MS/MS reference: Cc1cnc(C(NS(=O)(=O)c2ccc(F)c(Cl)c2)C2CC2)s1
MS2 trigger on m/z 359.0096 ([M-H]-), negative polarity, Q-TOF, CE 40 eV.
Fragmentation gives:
98.007(100) | 192.953(6) | 64.020(5) | 128.991(3)
